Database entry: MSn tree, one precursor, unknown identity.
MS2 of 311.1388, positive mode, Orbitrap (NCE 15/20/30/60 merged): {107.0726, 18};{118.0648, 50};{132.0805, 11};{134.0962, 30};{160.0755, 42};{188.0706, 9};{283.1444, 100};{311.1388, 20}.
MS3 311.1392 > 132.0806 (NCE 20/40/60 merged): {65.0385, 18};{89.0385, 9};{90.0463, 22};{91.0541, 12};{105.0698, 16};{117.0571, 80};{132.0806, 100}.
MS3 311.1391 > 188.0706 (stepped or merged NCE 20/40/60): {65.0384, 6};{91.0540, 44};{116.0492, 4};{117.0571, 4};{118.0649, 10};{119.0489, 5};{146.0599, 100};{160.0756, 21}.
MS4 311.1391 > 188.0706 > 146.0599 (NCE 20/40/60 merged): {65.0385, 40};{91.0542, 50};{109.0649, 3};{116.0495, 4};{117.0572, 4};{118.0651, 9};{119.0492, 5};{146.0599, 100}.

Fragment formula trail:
C18H19N2O3+ -(C9H9NO3)-> C9H10N+
C18H19N2O3+ -(C7H9NO)-> C11H10NO2+ -(C2H2O)-> C9H8NO+
1. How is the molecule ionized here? [M+H]+
2. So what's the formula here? C18H18N2O3
3. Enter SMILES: COc1ccccc1N1C(=O)CC(Nc2ccc(C)cc2)C1=O
